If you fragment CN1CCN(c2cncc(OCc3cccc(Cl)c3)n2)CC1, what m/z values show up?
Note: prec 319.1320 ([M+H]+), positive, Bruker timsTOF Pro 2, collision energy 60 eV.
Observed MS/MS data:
minor, below 5% | 70.065 [C4H8N+], 82.065 [C5H8N+], 124.051 [C5H6N3O+], 179.093 [C8H11N4O+]
intermediate, 5-30% | 90.046 [C7H6+], 99.000
dominant, above 30% of base peak | 89.039 [C7H5+], 125.016 [C7H6Cl+]
CCS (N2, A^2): 170.1
